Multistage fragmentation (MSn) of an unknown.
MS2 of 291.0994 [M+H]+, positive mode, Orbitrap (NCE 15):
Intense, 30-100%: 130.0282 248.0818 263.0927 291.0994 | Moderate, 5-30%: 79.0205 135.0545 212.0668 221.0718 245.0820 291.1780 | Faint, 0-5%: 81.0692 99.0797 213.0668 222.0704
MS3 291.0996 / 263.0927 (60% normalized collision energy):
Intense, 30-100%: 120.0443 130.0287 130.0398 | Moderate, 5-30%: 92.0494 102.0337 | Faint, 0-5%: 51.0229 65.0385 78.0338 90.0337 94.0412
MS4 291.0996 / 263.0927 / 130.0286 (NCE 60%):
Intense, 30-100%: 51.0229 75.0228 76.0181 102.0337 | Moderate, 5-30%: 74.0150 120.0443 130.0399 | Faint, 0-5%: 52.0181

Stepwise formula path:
C15H11N6O+, minus N2 gives C15H11N4O+, minus C7H7N3 gives C8H4NO+
FORMULA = C15H10N6O
SMILES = N#Cc1cccc(C(=O)Nc2cccc(-c3nn[nH]n3)c2)c1
NAME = 3-Cyano-N-[3-(1H-tetrazol-5-yl)-phenyl]-benzamide
